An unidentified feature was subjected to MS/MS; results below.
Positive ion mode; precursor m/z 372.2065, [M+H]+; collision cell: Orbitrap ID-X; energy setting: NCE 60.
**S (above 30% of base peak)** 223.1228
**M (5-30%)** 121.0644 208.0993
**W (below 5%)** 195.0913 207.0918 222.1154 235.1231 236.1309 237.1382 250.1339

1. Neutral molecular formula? C24H25N3O
2. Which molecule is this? {[2-(4-ETHYLPHENYL)IMIDAZO[1,2-A]PYRIDIN-3-YL]METHYL}[(4-METHOXYPHENYL)METHYL]AMINE
3. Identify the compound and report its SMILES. CCc1ccc(-c2nc3ccccn3c2CNCc2ccc(OC)cc2)cc1
